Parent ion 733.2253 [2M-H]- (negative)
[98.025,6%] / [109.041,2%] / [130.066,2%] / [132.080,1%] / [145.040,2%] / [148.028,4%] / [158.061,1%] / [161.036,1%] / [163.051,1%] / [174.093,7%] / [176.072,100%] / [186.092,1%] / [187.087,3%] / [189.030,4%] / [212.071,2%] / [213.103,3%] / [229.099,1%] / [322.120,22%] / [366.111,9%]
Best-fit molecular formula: C19H17N3O5. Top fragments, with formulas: 366.111 C19H16N3O5-; 322.120 C18H16N3O3-; 176.072 C10H10NO2-. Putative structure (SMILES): O=C(O)C1Cc2ccccc2CN1C(=O)CCc1nc(-c2ccoc2)no1. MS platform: Bruker timsTOF Pro 2. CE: 60 eV. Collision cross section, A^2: 261.5.
